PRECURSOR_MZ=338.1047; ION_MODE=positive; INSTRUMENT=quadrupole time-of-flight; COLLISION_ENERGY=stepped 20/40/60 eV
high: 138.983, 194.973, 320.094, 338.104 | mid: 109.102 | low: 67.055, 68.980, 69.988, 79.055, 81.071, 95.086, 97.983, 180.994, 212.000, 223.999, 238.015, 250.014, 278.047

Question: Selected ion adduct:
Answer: [M+H]+
Question: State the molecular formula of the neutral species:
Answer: C14H18F3NO3S
Question: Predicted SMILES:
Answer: CC1(C)CC(O)CCN(C(=O)c2ccc(SC(F)(F)F)o2)C1
